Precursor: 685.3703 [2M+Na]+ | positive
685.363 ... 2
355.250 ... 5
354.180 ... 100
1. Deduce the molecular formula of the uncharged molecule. C18H25N3O3
2. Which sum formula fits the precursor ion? C36H50N6NaO6+
3. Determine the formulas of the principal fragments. 354.180 C18H25N3NaO3+
4. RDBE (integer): 8
5. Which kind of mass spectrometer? Bruker timsTOF Pro 2
6. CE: stepped 20/40/60 eV
7. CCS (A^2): 256.6
